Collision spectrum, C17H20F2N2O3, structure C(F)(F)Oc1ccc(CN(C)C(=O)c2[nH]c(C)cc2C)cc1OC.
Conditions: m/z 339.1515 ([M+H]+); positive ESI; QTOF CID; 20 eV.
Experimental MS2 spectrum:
187.057:100 122.060:27 339.152:26 282.130:17 137.060:8 218.099:3
